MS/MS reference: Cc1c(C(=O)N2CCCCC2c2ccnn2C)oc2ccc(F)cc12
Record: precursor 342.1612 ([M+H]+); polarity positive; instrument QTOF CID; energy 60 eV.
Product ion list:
177.0352 999
121.0457 279
101.0394 210
149.0406 88
133.0454 60
83.0613 60
75.0243 22
CCS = 185.2
